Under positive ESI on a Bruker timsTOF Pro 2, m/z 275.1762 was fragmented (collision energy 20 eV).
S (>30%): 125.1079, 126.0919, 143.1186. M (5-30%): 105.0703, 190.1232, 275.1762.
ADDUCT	[M+H]+
FORMULA	C16H22N2O2
GROUPS	amide, lactam, benzene ring
SMILES	C(C(C)NC(=O)Cc1cccc(C)c1)N1CCCC1=O
